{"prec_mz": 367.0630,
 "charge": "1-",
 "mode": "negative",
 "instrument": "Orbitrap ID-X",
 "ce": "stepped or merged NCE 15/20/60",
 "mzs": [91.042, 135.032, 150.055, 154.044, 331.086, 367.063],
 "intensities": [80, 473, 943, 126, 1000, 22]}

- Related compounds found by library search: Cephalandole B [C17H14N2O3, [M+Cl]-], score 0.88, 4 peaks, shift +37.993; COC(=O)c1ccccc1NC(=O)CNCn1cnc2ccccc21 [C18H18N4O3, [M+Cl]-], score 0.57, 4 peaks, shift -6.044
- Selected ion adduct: [M+Cl]-
- Formulas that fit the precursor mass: C18H12F4N2 (-0.2 ppm), C11H21FO8S (-1.6 ppm), C15H16N4O3S (-2.1 ppm), C10H19F2N2O6P (-3.9 ppm); 37 CHNOPSFCl formulas within 5 ppm
- Molecular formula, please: C15H16N4O3S
- Give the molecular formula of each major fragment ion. 331.086 C15H15N4O3S-, 154.044 C6H8N3S-, 135.032 C5H3N4O-
- What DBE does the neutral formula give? 10
- Contained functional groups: ester, methoxy, urea, thioether, benzene ring, pyrazole
- Compound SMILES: COC(=O)c1ccc(NC(=O)Nc2c3c(nn2C)CSC3)cc1
- Annotated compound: methyl 4-{[(2-methyl-2,6-dihydro-4H-thieno[3,4-c]pyrazol-3-yl)carbamoyl]amino}benzoate
